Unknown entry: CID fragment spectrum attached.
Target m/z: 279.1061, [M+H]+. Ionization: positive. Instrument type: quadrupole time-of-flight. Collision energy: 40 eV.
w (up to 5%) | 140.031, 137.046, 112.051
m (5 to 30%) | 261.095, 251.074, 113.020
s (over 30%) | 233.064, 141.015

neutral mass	278.0979
precursor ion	C13H13F2N4O+
neutral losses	C2H4 (ethylene) to 251.074
formula	C13H12F2N4O
smiles	O=C(Nc1n[nH]c(C2CCC2)n1)c1cc(F)ccc1F
